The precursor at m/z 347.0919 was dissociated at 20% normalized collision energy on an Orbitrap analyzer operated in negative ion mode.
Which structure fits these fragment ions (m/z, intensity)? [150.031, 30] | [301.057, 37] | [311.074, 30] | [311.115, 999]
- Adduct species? [M+Cl]-
- Suggest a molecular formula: C16H16N4O3
- Fragment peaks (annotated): 311.115 C16H15N4O3-; 150.031 C6H4N3O2-
- SMILES: CCc1ccc(NC(=O)Cn2cnc3onc(C)c3c2=O)cc1
- Name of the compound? N-(4-ETHYLPHENYL)-2-{3-METHYL-4-OXO-4H,5H-[1,2]OXAZOLO[5,4-D]PYRIMIDIN-5-YL}ACETAMIDE
